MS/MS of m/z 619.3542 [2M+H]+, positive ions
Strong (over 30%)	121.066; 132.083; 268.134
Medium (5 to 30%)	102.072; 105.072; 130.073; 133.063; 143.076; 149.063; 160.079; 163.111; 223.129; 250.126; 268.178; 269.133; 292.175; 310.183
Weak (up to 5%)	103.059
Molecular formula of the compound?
C17H24FNO3
Interpreted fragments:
268.134 C14H19FNO3+, 163.111 C11H15O+, 143.076 C7H10FNO+, 132.083 C6H11FNO+, 105.072 C5H10FO+, 102.072 C5H9FN+
What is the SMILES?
Cc1ccc(C(C)C)c(OCC(=O)N2CC(F)CC2CO)c1
Which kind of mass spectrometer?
Bruker timsTOF Pro 2
CE:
60 eV
Collision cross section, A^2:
241.0
